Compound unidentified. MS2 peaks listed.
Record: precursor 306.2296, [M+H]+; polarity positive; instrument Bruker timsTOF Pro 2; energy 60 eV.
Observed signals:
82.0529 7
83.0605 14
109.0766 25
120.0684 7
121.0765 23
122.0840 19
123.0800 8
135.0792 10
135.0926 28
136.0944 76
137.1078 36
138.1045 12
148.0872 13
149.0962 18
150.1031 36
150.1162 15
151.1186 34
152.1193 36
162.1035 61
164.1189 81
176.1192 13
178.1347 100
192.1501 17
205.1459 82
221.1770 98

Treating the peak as [M+H]+ leaves a neutral of 306.2296 - 1.0073 = 305.2223 Da.
Mass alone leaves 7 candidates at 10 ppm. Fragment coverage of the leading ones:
C13H28FN5O2 -1.2 ppm, 17%
C16H27N5O +2.5 ppm, 87%
C14H32N3O2P -2.9 ppm, 29%
C15H32ClN3O -3.5 ppm, 21%
C15H31NO5 +6.9 ppm, 21%
Consensus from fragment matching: C16H27N5O (+2.5 ppm error, RDBE 6).
Top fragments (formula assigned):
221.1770 C12H21N4+, loss of C4H7NO
205.1459 C11H17N4+, loss of C5H11NO
178.1347 C10H16N3+, loss of C6H12N2O
164.1189 C9H14N3+, loss of C7H14N2O
162.1035 C9H12N3+, loss of C7H16N2O
152.1193 C8H14N3+, loss of C8H14N2O
137.1078 C8H13N2+, loss of C8H15N3O
Answer: C16H27N5O, Cc1cc(N2CCN(C(=O)NC(C)C)CC2)nc(C(C)C)n1
